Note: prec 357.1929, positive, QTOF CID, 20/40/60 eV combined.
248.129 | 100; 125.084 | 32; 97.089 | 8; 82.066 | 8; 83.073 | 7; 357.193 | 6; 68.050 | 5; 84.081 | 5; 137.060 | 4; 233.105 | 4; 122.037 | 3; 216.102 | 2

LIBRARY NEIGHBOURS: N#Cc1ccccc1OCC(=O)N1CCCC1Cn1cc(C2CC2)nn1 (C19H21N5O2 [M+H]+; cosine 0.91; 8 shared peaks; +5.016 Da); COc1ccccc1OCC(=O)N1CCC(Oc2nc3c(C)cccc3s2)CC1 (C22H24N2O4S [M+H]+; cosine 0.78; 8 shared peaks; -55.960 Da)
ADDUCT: [M+H]+
CANDIDATE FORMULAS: C12H30ClN6O2P (0.0 ppm), C19H24N4O3 (+2.2 ppm), C14H33ClN4S2 (+5.9 ppm), C15H30ClFN2O4 (-6.1 ppm); 50 CHNOPSFCl formulas within 10 ppm
FORMULA: C19H24N4O3
PRECURSOR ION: C19H25N4O3+
FRAGMENTS: 248.129 C14H18NO3+; 97.089 C6H11N+; 82.066 C5H8N+
SMILES: COc1ccccc1OCC(=O)N1CCCC1Cn1cc(C2CC2)nn1
NAME: 1-[(2S)-2-[(4-cyclopropyl-1H-1,2,3-triazol-1-yl)methyl]pyrrolidin-1-yl]-2-(2-methoxyphenoxy)ethan-1-one
